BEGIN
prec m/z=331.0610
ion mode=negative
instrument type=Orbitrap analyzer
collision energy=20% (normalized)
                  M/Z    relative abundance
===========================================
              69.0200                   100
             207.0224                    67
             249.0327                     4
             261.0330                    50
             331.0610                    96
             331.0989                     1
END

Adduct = [M-H]-
Candidate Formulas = C15H13ClN4O3 (+2.0 ppm), C9H17FN2O8S (-2.1 ppm), C13H12N6O3S (-2.7 ppm), C13H9FN6O4 (+4.1 ppm), C11H11F3N6OS (+4.7 ppm); 51 CHNOPSFCl formulas within 5 ppm
Formula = C13H12N6O3S
Fragments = 261.0330 C12H9N2O3S-; 207.0224 C9H7N2O2S-; 69.0200 CHN4-
Smiles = N(C(=O)CCn1cnnn1)c1nc2ccc(C(=O)OC)cc2s1
